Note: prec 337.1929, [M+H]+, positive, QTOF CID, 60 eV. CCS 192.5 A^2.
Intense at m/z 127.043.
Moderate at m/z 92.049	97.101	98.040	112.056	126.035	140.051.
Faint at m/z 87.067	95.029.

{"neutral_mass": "336.1849", "precursor_ion": "C18H26FN2O3+", "fragments": "140.051 C7H7FNO+; 127.043 C6H6FNO+; 112.056 C6H7FN+; 98.040 C5H5FN+; 97.101 C7H13+", "formula": "C18H25FN2O3", "smiles": "CC1CCCC(C(=O)Nc2ccc(OCC(=O)N(C)C)cc2F)C1", "name": "N-{4-[(dimethylcarbamoyl)methoxy]-2-fluorophenyl}-3-methylcyclohexane-1-carboxamide"}
